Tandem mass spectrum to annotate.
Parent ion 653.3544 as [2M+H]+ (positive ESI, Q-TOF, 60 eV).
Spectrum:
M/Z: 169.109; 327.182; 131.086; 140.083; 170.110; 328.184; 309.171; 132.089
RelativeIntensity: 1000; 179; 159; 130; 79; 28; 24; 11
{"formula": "C18H22N4O2", "smiles": "O=C(Cc1cccc(C2CC2)c1)N1CCCC(c2nc(=O)[nH][nH]2)C1"}
